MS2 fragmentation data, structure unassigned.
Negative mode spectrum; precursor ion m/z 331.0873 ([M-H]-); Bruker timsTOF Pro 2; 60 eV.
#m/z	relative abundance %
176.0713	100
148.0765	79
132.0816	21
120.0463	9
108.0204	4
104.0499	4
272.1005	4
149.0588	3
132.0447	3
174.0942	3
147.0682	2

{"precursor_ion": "C15H15N4O3S-", "formula": "C15H16N4O3S", "groups": "urea, benzene ring, pyrrolidine", "smiles": "O=C(Nc1nncs1)N1CCCC1c1ccc2c(c1)OCCO2"}
